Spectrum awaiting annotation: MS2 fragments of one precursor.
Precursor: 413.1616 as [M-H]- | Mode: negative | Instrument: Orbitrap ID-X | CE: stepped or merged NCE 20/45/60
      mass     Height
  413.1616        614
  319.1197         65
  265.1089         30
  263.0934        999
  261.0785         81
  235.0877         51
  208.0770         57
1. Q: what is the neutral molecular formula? C24H22N4O3
2. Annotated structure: n12[nH]c(-c3ccccc3)cc1nc1c(c2=O)CCN(C(=O)C(C)Oc2ccccc2)C1
